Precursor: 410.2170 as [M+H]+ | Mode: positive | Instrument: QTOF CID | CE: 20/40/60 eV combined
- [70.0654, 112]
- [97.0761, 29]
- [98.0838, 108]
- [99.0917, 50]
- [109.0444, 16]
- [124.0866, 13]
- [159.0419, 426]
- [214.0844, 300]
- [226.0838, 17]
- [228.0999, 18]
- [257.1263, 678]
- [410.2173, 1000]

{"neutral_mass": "409.2089", "formula": "C20H26F3N5O", "smiles": "Cc1nn(C)c(C)c1NC(=O)CN1CCN(Cc2ccc(C(F)(F)F)cc2)CC1"}
